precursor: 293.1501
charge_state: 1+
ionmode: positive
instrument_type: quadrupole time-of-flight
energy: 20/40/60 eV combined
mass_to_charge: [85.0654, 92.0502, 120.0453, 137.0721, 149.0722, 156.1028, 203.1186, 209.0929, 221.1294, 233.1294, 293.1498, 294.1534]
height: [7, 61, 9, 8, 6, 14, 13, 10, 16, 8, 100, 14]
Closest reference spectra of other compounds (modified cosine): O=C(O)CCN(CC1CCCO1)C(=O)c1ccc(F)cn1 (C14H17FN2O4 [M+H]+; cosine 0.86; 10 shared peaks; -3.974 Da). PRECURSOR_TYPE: [M+H]+. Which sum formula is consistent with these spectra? C15H20N2O4. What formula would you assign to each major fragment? 233.1294 C13H17N2O2+; 221.1294 C12H17N2O2+; 209.0929 C10H13N2O3+; 203.1186 C12H15N2O+; 156.1028 C8H14NO2+; 137.0721 C7H9N2O+; 120.0453 C7H6NO+; 92.0502 C6H6N+. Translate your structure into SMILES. Cc1cccc(C(=O)N(CCC(=O)O)CC2CCCO2)n1.
